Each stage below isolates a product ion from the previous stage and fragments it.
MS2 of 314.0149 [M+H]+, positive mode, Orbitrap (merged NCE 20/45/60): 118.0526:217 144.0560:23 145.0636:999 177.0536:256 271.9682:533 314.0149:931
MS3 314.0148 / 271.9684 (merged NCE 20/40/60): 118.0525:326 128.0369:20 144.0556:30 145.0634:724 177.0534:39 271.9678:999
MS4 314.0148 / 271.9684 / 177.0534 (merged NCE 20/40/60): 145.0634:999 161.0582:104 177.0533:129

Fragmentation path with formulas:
C11H13IN3+, minus C3H6 gives C8H7IN3+
Formula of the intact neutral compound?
C11H12IN3
2D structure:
CC(C)Nc1ncnc2ccc(I)cc12
